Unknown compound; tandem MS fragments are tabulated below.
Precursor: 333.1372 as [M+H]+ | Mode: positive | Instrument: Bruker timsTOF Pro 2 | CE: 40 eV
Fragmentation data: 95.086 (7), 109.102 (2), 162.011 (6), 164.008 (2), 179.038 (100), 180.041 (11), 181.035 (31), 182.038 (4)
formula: C18H21ClN2O2
smiles: n1c(NC(=O)CC2CCOC(CC)C2)ccc2cccc(Cl)c12
